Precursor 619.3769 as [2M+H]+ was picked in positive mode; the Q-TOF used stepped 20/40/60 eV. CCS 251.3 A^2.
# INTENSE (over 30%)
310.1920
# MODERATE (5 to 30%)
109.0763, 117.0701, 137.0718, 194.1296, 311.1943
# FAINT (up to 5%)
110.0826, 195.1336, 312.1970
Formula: C19H23N3O. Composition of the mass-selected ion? C38H47N6O2+. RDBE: 10. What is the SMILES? Cc1n[nH]c(C)c1CC(=O)N(C1CC1)C1CCc2ccccc21.
